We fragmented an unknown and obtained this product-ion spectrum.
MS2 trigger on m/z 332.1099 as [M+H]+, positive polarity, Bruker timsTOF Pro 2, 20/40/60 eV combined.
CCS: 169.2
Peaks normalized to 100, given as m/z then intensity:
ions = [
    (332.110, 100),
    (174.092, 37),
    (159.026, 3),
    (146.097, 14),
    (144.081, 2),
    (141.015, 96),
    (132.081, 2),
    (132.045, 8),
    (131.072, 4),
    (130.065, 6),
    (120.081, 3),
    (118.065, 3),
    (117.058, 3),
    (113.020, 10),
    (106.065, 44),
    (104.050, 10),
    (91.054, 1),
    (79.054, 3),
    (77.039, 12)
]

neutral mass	331.1020
diagnostic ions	77.039 = phenyl
formula	C18H15F2NO3
groups	ester, lactam, benzene ring, aryl fluoride
smiles	c1ccccc1N1CC(COC(=O)c2c(F)cccc2F)CC1=O
